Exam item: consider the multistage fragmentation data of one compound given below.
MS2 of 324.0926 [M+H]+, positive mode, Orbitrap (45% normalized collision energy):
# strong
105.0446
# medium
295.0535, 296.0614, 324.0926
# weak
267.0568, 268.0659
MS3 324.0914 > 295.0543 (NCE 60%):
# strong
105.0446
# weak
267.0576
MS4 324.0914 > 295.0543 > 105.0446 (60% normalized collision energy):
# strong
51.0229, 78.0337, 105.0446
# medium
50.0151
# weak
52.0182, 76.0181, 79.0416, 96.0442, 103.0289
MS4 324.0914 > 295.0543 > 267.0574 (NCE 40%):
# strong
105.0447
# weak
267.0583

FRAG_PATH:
C16H14N5OS+ -(C2H5)-> C14H9N5OS+ -(CO)-> C13H9N5S+
Formula: C16H13N5OS
Smiles: CCOc1ccccc1-c1nn2c(-c3ccncc3)nnc2s1
